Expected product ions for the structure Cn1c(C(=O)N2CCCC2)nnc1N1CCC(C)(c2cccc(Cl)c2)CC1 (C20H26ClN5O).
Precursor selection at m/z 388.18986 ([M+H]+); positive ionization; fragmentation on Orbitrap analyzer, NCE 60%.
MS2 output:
质荷比	相对强度
55.05423	999
70.06508	281
98.06003	950
125.01527	411
139.03095	261
151.03101	211
164.02622	160
179.06242	295
208.11949	535
233.08441	285
388.18982	174
